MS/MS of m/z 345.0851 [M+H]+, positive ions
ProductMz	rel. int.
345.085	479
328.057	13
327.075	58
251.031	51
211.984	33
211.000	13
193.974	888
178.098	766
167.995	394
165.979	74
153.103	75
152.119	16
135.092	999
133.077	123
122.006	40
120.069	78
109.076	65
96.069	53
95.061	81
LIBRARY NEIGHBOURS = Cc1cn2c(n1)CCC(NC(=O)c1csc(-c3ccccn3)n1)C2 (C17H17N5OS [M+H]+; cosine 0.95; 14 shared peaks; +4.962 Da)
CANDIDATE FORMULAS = C7H16F4N4O5S (+0.2 ppm), C20H15ClF2O (-0.4 ppm), C16H16N4OS2 (+3.7 ppm), C13H20ClF2O4P (+6.5 ppm), C9H15ClF2N6O4 (-9.6 ppm); 110 CHNOPSFCl formulas within 10 ppm
FORMULA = C16H16N4OS2
FRAGMENTS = 193.974 C8H4NOS2+; 178.098 C9H12N3O+; 135.092 C8H11N2+
SMILES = Cc1cn2c(n1)CCC(NC(=O)c1csc(-c3ccsc3)n1)C2
INSTRUMENT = Bruker timsTOF Pro 2
COLLISION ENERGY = 40 eV
CCS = 184.9
